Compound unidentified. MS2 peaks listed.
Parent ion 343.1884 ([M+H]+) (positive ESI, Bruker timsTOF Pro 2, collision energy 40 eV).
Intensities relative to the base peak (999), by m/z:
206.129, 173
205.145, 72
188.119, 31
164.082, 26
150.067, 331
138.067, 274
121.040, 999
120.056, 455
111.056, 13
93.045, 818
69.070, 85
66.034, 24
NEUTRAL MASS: 342.1804
PRECURSOR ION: C17H23N6O2+
FORMULA: C17H22N6O2
RDBE: 10
SMILES: Cc1cnc(C(=O)NCC(NC(=O)c2cnc(C)cn2)C(C)C)cn1
